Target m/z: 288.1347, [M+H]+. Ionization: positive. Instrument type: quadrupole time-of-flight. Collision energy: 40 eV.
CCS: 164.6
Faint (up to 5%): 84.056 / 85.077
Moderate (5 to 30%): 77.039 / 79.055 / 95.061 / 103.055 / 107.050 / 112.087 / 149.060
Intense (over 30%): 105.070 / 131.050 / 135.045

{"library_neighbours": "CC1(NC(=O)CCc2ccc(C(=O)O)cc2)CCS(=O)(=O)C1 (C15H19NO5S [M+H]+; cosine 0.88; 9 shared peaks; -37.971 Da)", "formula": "C15H17N3O3", "diagnostic_ions": "77.039 = phenyl", "name": "4-{2-[(1-ethyl-1H-pyrazol-4-yl)carbamoyl]ethyl}benzoic acid", "smiles": "CCn1cc(NC(=O)CCc2ccc(C(=O)O)cc2)cn1"}
